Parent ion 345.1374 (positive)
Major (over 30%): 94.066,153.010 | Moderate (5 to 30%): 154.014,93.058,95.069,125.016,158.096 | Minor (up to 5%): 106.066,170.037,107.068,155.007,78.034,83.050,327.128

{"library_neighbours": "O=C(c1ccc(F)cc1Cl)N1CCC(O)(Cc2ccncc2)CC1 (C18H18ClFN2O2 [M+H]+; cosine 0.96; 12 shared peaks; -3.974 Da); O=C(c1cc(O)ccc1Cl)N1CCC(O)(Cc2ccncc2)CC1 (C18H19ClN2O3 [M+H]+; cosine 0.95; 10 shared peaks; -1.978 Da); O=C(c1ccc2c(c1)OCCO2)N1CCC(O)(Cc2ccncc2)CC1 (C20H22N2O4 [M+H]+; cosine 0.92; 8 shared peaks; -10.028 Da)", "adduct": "[M+H]+", "neutral_mass": "344.1292", "formula": "C19H21ClN2O2", "precursor_ion": "C19H22ClN2O2+", "fragments": "158.096 C11H12N+, 153.010 C8H6ClO+, 125.016 C7H6Cl+, 94.066 C6H8N+, 93.058 C6H7N+", "diagnostic_ions": "125.016 = chlorobenzyl", "smiles": "C1CN(C(=O)c2ccc(C)cc2Cl)CCC1(O)Cc1ccncc1", "instrument": "Bruker timsTOF Pro 2", "collision_energy": "40 eV", "ccs": "189.8"}
